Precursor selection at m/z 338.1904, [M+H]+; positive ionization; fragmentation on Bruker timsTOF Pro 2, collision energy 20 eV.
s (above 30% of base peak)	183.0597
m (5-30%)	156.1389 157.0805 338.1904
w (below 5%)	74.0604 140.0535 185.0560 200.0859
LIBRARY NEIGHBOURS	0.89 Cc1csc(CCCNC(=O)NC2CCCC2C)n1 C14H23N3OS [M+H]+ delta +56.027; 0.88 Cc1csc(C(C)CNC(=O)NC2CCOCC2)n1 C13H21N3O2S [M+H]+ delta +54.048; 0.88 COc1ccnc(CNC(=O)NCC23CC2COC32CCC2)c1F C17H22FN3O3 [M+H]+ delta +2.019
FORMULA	C17H27N3O2S
SMILES	Cc1csc(C(C)CNC(=O)NC2CCOC3(CCCC3)C2)n1
